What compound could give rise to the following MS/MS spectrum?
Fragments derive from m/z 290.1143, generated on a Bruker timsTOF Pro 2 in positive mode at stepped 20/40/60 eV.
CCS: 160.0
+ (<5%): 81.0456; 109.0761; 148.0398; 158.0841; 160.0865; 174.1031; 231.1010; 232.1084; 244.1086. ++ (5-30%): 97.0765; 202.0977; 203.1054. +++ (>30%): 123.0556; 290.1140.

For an [M+H]+ ion, the uncharged species has mass 290.1143 - 1.0073 = 289.1070 Da.
How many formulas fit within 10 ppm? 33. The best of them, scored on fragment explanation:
C14H15N3O4 +2.7 ppm, 96%
C9H16ClN7O2 +5.6 ppm, 84%
C8H16N7O3P +6.2 ppm, 95%
C9H13F2N7O2 -9.9 ppm, 96%
Coverage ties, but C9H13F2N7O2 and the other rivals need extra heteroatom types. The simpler C14H15N3O4 is right (+2.7 ppm; RDBE 9).
Consistent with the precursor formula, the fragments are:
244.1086 C13H14N3O2+, loss of formic acid (or H2O + CO) (CH2O2)
202.0977 C11H12N3O+, loss of C3H4O3
148.0398 C8H6NO2+, loss of C6H10N2O2
123.0556 C6H7N2O+, loss of C8H9NO3
97.0765 C5H9N2+, loss of C9H7NO4
Q: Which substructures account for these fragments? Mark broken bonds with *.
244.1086 *COc1cccc(NC(=O)c2cc(C)nn2C)c1
123.0556 *C(=O)c1cc(C)nn1C
97.0765 *c1cc(C)nn1C
Correct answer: Cc1cc(C(=O)Nc2cccc(OCC(=O)O)c2)n(C)n1 with formula C14H15N3O4
